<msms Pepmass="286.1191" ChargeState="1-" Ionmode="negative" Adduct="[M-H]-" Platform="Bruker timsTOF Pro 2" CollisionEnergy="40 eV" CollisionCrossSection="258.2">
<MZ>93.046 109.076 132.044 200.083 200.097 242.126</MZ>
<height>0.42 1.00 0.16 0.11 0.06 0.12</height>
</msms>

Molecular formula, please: C15H17N3O3. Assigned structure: CC(C)n1ccc(C(=O)Nc2ccccc2CC(=O)O)n1.
